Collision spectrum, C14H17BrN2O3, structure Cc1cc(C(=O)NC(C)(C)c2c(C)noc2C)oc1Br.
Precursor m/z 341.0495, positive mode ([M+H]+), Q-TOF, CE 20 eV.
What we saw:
mz|relative abundance|annotation
96.082|73|C6H10N+
138.092|1000|C8H12NO+
186.940|66|C6H4BrO2+
203.966|110|C6H7BrNO2+
243.996|109|C9H11BrNO2+
341.050|402|C14H18BrN2O3+
CCS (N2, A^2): 175.4
